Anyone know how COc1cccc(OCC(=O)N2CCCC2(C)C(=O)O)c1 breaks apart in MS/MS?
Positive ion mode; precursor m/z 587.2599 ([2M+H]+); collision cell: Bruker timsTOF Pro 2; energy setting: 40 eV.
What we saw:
ms2 = {220.0772: 5, 220.1351: (84, "C13H18NO2+"), 248.1268: (100, "C14H18NO3+")}
CCS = 235.9
